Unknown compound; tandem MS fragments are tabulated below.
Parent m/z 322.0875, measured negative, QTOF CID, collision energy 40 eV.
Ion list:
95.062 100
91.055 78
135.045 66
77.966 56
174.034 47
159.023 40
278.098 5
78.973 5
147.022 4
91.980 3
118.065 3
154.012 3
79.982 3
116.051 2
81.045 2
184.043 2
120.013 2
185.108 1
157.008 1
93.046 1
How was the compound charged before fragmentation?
[M-H]-
Monoisotopic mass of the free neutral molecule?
323.0940
Write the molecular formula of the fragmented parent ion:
C14H16N3O4S-
List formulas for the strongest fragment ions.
135.045 C8H7O2-; 95.062 C5H7N2-; 91.055 C7H7-
Assign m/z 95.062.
C5H7N2-
Interpret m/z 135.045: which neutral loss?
C6H9N3O2S
Identify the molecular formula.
C14H17N3O4S
Hydrogen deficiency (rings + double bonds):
8
Functional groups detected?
carboxylic acid, sulfonamide, benzene ring, pyrazole
Enter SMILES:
c1(C(=O)O)ccc(CCNS(=O)(=O)c2cnn(C)c2C)cc1
